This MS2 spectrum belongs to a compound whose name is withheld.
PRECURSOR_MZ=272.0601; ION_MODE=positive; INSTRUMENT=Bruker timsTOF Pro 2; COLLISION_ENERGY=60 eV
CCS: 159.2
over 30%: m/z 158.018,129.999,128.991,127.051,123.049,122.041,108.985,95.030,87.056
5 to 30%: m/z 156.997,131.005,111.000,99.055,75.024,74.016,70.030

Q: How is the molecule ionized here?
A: [M+H]+
Q: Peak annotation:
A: 158.018 C7H6ClFN+, 129.999 C6H4ClF+, 122.041 C7H5FN+
Q: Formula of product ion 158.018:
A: C7H6ClFN+
Q: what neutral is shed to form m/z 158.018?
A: C4H6N2O2
Q: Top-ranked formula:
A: C11H11ClFN3O2
Q: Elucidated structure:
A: O=C(CNc1ccc(F)c(Cl)c1)N1CCNC1=O
